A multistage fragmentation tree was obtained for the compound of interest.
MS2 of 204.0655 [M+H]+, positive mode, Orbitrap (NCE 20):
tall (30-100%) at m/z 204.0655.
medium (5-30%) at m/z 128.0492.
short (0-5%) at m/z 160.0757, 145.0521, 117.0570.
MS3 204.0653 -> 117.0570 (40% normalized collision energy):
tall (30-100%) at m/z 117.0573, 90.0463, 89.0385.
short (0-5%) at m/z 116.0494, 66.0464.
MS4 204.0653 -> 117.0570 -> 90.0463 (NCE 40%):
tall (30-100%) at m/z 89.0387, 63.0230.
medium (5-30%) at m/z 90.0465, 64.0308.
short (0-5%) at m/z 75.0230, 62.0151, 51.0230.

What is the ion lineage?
C11H10NO3+ -(C3H3O3)-> C8H7N+ -(CHN)-> C7H6+
FORMULA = C11H9NO3
SMILES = COc1cnc2ccccc2c1C(=O)O
NAME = 3-methoxyquinoline-4-carboxylic acid
